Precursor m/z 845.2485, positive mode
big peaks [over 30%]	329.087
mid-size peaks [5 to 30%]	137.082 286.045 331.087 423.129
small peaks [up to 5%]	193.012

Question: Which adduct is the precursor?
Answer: [2M+H]+
Question: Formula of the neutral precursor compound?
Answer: C22H19FN4O2S
Question: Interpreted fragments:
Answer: 137.082 C6H9N4+
Question: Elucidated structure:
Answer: C(=O)(c1sc2cccc(F)c2c1COc1ccccc1)N1CCn2c(C)nnc2C1
Question: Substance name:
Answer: 7-[4-fluoro-3-(phenoxymethyl)-1-benzothiophene-2-carbonyl]-3-methyl-5H,6H,7H,8H-[1,2,4]triazolo[4,3-a]pyrazine
Question: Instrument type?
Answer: Bruker timsTOF Pro 2
Question: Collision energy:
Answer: 60 eV
Question: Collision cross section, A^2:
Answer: 267.3
